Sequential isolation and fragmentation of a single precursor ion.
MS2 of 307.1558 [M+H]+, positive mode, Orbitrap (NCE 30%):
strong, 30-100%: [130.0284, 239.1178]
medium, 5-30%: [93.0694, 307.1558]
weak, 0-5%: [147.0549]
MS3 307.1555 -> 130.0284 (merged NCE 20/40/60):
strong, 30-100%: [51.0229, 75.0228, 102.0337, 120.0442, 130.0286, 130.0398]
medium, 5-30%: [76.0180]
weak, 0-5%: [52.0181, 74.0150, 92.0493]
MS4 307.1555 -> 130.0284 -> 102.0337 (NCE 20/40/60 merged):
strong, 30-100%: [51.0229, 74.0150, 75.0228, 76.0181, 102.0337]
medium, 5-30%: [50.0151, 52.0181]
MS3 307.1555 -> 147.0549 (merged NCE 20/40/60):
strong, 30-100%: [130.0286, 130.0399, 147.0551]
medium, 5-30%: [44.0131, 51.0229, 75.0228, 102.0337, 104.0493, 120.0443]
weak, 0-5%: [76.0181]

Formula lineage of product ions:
C18H19N4O+ -(C10H15N3)-> C8H4NO+ -(CO)-> C7H4N+
C18H19N4O+ -(C10H12N2)-> C8H7N2O+
Determine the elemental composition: C18H18N4O
Compound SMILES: N#Cc1cccc(C(=O)N2C3CCC2CC(n2cccn2)C3)c1
